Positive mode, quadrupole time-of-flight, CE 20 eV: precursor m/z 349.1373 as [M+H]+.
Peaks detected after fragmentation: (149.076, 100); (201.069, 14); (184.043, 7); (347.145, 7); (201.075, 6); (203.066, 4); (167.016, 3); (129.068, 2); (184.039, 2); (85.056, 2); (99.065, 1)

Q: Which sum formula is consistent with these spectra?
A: C18H21FN2O2S
Q: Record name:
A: 4-{2-[(6-fluoro-2-methyl-2,3-dihydro-1H-inden-1-yl)amino]ethyl}benzene-1-sulfonamide
Q: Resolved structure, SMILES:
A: CC1Cc2ccc(F)cc2C1NCCc1ccc(S(N)(=O)=O)cc1
